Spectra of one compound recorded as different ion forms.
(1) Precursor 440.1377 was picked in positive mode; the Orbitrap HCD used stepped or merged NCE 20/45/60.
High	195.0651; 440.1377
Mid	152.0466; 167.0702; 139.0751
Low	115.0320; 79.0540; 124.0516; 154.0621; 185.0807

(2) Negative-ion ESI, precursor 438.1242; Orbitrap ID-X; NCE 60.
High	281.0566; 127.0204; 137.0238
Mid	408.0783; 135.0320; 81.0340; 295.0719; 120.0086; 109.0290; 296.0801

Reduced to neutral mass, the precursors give 439.1304 from 440.1377 as [M+H]+; 439.1315 from 438.1242 as [M-H]-.
1. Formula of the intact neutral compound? C21H21N5O4S
2. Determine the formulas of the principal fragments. from the [M+H]+ precursor, 195.0651 C10H11O4+; 167.0702 C9H11O3+; 152.0466 C8H8O3+; 139.0751 C8H11O2+; 79.0540 C6H7+
3. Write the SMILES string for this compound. CCc1nnc2sc(-c3ccc(NC(=O)c4cc(OC)c(OC)c(OC)c4)cc3)nn12
